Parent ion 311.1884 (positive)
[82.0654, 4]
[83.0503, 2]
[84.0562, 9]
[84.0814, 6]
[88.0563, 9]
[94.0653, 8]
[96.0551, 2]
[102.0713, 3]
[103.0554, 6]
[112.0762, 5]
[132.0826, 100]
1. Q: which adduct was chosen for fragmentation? [M+H]+
2. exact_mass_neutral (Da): 310.1805
3. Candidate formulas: C15H23FN4O2 (+2.0 ppm), C18H22N4O (+5.7 ppm), C14H27FO6 (+6.3 ppm), C13H22F4N4 (+9.9 ppm); 22 CHNOPSFCl formulas within 10 ppm
4. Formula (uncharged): C15H23FN4O2
5. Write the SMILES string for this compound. O=C(CN1CC(F)CC1CO)Nc1ccnn1C1CCCC1
6. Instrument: Bruker timsTOF Pro 2
7. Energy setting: 60 eV
8. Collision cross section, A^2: 168.8
